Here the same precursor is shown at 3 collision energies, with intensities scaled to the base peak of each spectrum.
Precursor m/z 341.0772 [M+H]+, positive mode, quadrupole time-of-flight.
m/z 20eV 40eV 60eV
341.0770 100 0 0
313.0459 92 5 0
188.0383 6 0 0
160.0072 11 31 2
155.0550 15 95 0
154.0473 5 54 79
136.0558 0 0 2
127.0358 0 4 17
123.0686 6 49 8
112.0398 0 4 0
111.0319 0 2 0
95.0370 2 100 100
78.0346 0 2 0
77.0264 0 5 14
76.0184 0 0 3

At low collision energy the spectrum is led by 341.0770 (C15H15F2N2O3S+); at high energy, 95.0370 (C5H5NO+) takes over.
Formula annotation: C15H14F2N2O3S. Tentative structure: CCOc1ccc(S(=O)(=O)N2CCc3c(F)cc(F)cc32)cn1.
